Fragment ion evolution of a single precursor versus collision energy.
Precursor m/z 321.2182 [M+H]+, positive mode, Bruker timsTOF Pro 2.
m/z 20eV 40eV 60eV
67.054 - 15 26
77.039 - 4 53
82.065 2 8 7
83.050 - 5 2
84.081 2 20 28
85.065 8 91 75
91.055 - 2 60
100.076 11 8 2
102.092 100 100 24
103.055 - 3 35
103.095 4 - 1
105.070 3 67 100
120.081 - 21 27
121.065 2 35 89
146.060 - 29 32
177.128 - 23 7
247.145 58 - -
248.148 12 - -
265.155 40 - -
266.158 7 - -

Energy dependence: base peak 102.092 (C5H12NO+) at low CE -> 105.070 (C8H9+) at high CE.
{"fragments": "265.155 C14H21N2O3+; 247.145 C14H19N2O2+; 177.128 C12H17O+; 146.060 C9H8NO+; 121.065 C8H9O+; 120.081 C8H10N+; 105.070 C8H9+; 103.055 C8H7+", "formula": "C18H28N2O3", "smiles": "c1(COC(C)(C)C)cccc(CNC(=O)NCC2CCCO2)c1", "name": "1-({3-[(tert-butoxy)methyl]phenyl}methyl)-3-[(oxolan-2-yl)methyl]urea"}
